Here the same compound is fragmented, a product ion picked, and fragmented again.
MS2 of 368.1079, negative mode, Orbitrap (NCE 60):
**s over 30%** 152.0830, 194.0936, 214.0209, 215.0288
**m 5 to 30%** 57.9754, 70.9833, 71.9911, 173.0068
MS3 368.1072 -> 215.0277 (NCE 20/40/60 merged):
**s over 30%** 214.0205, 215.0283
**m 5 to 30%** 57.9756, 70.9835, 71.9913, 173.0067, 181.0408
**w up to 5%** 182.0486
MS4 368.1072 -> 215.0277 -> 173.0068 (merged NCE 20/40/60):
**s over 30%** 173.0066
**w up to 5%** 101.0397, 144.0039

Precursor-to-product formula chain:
C19H18N3O3S- -(C8H11NO2)-> C11H7N2OS- -(CH2N2)-> C10H5OS-
{"adduct": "[M-H]-", "formula": "C19H19N3O3S", "smiles": "CC(=O)N1CCC(C(=O)Nc2nc(-c3cc4ccccc4o3)cs2)CC1"}
